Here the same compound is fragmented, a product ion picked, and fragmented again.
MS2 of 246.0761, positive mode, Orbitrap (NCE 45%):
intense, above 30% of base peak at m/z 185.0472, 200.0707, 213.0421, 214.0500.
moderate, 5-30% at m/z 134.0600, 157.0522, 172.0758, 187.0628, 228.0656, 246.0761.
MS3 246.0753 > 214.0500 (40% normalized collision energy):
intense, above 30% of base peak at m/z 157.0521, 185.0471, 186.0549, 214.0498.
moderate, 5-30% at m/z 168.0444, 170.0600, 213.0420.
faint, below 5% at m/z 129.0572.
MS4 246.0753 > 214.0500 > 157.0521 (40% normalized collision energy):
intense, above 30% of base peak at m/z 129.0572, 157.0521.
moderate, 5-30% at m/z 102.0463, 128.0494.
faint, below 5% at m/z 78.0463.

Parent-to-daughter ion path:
C13H12NO4+ -(CH4O)-> C12H8NO3+ -(C2HO2)-> C10H7NO+
ADDUCT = [M+H]+
FORMULA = C13H11NO4
SMILES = COc1ccccc1-n1cc(C(=O)O)ccc1=O
